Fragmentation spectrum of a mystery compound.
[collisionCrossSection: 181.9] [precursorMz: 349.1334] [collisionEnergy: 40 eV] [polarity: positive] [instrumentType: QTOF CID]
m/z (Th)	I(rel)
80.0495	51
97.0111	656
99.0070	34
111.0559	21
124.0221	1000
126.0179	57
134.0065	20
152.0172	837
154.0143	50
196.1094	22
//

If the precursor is [M+H]+, then M = 349.1334 - 1.0073 = 348.1261 Da.
Against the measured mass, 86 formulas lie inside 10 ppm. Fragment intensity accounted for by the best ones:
C16H20N4O3S +1.5 ppm, 100%
C13H21FN4O4S -1.8 ppm, 100%
C11H15F3N8O2 -2.5 ppm, 100%
C14H25N2O4PS -3.3 ppm, 100%
C12H19F2N6O2P -4.0 ppm, 100%
In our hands C16H20N4O3S and C11H15F3N8O2 covered the product ions equally; we went with C16H20N4O3S (+1.5 ppm, RDBE 9).
Consistent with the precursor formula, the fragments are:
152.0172 C7H6NOS+, loss of C9H15N3O2
124.0221 C6H6NS+, loss of C10H15N3O3
Annotation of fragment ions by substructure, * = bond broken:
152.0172 *C(=O)c1scnc1C1CC1
124.0221 *c1scnc1C1CC1
In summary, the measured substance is CC(C)c1nnc(C2CN(C(=O)c3scnc3C3CC3)CCO2)o1, of composition C16H20N4O3S.
